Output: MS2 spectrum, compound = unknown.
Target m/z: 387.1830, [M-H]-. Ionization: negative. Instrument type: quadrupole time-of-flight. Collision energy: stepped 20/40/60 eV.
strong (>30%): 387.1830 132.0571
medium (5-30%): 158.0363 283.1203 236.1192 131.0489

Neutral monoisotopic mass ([M-H]-): 387.1830 + 1.0073 = 388.1903 Da
Accurate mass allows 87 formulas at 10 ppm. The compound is C23H24N4O2 (+0.9 ppm, 14 rings plus double bonds).
Assigned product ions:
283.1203 C15H15N4O2-, loss of C8H8
236.1192 C15H14N3-, loss of C8H9NO2
158.0363 C8H4N3O-, loss of C15H19NO
132.0571 C7H6N3-, loss of C16H17NO2
Likely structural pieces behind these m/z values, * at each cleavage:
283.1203 *n1c(NC(=O)CCc2c(C)noc2C)nc2ccccc21
236.1192 *Nc1nc2ccccc2n1Cc1ccccc1C
158.0363 *C(=O)Nc1nc2ccccc2n1*
132.0571 *Nc1nc2ccccc2n1*
Result: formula C23H24N4O2, SMILES Cc1ccccc1Cn1c(NC(=O)CCc2c(C)noc2C)nc2ccccc21
